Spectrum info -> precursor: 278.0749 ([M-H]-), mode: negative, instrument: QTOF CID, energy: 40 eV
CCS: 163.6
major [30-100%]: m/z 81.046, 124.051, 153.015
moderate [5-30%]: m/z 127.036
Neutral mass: 279.0819
Formula: C13H11F2N3O2
Main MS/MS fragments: 153.015 C8H3F2O-; 127.036 C7H5F2-; 124.051 C5H6N3O-; 81.046 C4H5N2-
Elucidated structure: Cc1cc(NC(=O)Cc2ccc(F)c(F)c2)nc(=O)[nH]1
Annotated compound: 2-(3,4-difluorophenyl)-N-(6-methyl-2-oxo-1,2-dihydropyrimidin-4-yl)acetamide
